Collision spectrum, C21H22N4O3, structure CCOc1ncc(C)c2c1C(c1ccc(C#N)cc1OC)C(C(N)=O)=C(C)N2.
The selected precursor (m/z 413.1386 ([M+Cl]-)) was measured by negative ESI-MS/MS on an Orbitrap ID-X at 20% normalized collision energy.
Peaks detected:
m/z:41.998 abundance:5
m/z:244.108 abundance:100
m/z:377.161 abundance:8
